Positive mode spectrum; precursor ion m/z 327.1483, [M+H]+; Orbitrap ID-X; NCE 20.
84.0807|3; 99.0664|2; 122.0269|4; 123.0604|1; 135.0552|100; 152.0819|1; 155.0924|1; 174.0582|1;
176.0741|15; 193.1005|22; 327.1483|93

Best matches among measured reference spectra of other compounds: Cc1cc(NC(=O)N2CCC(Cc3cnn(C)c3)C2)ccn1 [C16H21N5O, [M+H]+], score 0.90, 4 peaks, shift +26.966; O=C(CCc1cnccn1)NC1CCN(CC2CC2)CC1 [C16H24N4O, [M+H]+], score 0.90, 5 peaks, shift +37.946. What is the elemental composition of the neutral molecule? C14H22N4O3S. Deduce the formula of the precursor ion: C14H23N4O3S+. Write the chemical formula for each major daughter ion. 193.1005 C7H17N2O2S+; 176.0741 C7H14NO2S+; 135.0552 C7H7N2O+; 122.0269 C3H8NO2S+. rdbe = 6. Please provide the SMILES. CCc1ncncc1C(=O)NC1CCN(S(=O)(=O)CC)CC1.
